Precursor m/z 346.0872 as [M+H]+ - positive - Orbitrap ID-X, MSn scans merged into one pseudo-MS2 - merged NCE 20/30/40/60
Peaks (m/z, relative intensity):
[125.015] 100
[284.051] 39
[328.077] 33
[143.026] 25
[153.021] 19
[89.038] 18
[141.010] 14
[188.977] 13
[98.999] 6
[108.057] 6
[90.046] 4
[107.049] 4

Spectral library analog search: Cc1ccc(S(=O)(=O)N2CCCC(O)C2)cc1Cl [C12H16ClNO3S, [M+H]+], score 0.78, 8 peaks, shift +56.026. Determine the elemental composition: C15H20ClNO4S. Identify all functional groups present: carboxylic acid; sulfonamide; benzene ring; piperidine; aryl chloride. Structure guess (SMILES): Cc1ccc(Cl)cc1S(=O)(=O)N1CCCC(CCC(=O)O)C1.
